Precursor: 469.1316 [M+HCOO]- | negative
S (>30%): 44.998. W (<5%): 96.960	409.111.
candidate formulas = C18H25N4O4PS (0.0 ppm), C19H25ClN4O3S (-0.5 ppm), C14H28ClF2N2O6P (-1.8 ppm), C16H20N6O8 (-2.0 ppm); 115 CHNOPSFCl formulas within 5 ppm
formula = C19H25ClN4O3S
smiles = COc1ccc(S(=O)(=O)N2CCCC(c3nnc4n3CCCCC4)C2)cc1Cl
instrument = Orbitrap ID-X
collision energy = NCE 15%
